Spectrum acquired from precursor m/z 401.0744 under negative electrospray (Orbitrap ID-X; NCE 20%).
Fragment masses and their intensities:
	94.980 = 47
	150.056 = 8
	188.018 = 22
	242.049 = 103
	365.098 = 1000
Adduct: [M+Cl]-
Formula: C17H19FN2O4S
Smiles: COc1cccc(C(=O)NCCS(=O)(=O)NCc2ccc(F)cc2)c1
